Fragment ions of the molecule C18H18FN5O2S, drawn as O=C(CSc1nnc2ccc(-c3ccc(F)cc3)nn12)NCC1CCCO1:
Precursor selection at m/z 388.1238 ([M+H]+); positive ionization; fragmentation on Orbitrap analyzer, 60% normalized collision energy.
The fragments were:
110.0056  7
173.0506  27
187.0662  9
200.0614  9
215.0724  32
232.0336  7
259.0442  100
287.0393  12
